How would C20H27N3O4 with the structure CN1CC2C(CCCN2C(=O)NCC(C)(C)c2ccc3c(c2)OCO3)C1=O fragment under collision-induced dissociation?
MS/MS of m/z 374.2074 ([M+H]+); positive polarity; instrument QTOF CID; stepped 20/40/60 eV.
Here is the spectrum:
96.082 (79, C6H10N+), 124.076 (134, C7H10NO+), 126.092 (89, C7H12NO+), 138.092 (102, C8H12NO+), 153.103 (153, C8H13N2O+), 155.119 (999, C8H15N2O+), 181.098 (331, C9H13N2O2+), 374.208 (193, C20H28N3O4+)
Ion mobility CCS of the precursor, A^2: 188.5
